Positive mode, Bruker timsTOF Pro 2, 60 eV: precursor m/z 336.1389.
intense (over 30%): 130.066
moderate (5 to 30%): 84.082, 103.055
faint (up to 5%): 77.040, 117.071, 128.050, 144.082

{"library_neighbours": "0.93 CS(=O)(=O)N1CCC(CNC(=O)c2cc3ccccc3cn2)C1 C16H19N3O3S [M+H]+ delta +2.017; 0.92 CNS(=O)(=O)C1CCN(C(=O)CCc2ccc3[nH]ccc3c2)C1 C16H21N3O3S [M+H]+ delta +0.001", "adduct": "[M+H]+", "candidate_formulas": "C16H21N3O3S (+3.8 ppm), C19H17F4N (+5.7 ppm), C9H15F6N7 (+6.9 ppm); 57 CHNOPSFCl formulas within 10 ppm", "formula": "C16H21N3O3S", "diagnostic_ions": "84.082 = tetrahydropyridinium (piperidine type), 77.040 = phenyl", "smiles": "NS(=O)(=O)C1CCCN(C(=O)CCc2ccc3[nH]ccc3c2)C1"}
